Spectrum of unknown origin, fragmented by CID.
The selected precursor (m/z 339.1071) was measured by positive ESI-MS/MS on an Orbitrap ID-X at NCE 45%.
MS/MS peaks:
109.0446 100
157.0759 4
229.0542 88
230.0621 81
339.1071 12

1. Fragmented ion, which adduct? [M+H]+
2. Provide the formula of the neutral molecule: C18H15FN4S
3. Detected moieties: thioether; benzene ring; indole; aryl fluoride
4. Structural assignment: Cn1c(SCc2ccc(F)cc2)nnc1-c1c[nH]c2ccccc12
